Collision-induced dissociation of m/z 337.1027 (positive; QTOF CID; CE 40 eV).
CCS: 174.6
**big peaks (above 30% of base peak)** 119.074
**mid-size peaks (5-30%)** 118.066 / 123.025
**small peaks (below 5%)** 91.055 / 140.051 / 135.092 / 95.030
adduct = [M+H]+
precursor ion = C16H18FN2O3S+
fragments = 123.025 C7H4FO+
formula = C16H17FN2O3S
smiles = CC(NC(=O)c1ccc(F)cc1)c1ccccc1NS(C)(=O)=O
